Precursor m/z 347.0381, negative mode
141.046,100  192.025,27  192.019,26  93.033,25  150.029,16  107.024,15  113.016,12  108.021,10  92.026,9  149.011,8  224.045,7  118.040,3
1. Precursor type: [M-H]-
2. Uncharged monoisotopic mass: 348.0448
3. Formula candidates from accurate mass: C15H13ClN4O2S (+1.7 ppm), C12H20Cl2FO4P (-1.9 ppm), C14H15Cl2F5 (-4.9 ppm); 134 CHNOPSFCl formulas within 10 ppm
4. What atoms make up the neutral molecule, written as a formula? C15H13ClN4O2S
5. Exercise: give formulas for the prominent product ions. 113.016 C6H6Cl-, 107.024 C5H3N2O-
6. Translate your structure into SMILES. CCc1nnc(NC(=O)c2c(-c3ccccc3Cl)noc2C)s1
7. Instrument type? Bruker timsTOF Pro 2
8. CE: 60 eV
9. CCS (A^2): 181.8
